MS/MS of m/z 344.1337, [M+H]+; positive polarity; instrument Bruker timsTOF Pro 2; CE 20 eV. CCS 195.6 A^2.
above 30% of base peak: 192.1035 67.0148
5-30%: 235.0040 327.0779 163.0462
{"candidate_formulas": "C15H21NO8 (-0.9 ppm), C14H16F3N5O2 (+2.4 ppm), C17H23F2NS2 (+7.1 ppm), C17H13N9 (-8.6 ppm); 59 CHNOPSFCl formulas within 10 ppm", "formula": "C14H16F3N5O2", "fragments": "192.1035 C11H14NO2+", "smiles": "Oc1cccc(C2CN(Cc3nnnn3CC(F)(F)F)CCO2)c1"}
